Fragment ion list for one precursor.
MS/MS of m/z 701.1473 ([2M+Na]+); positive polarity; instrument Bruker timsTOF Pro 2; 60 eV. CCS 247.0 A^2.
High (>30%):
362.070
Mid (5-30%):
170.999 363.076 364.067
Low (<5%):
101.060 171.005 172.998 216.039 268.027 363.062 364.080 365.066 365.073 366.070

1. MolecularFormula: C15H15ClFN3O3
2. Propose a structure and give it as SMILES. Cc1nnc(C2CN(C(=O)c3cc(C)c(F)cc3Cl)CCO2)o1
